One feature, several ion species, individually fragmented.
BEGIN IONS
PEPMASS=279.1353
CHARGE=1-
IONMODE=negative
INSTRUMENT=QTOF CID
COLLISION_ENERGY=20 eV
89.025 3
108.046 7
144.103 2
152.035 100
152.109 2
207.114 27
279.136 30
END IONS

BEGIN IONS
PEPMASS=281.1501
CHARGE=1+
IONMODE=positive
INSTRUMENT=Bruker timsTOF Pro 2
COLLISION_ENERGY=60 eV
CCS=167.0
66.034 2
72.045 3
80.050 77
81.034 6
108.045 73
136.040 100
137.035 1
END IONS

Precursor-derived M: 280.1426 from 279.1353 as [M-H]-; 280.1428 from 281.1501 as [M+H]+.
{"formula": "C14H20N2O4", "fragments": "from the [M+H]+ precursor, 136.040 C7H6NO2+, 108.045 C6H6NO+, 81.034 C5H5O+, 80.050 C5H6N+", "smiles": "Cc1ccc(C(=O)OC(C)C(=O)NC(C)(C)C)c(=O)[nH]1"}
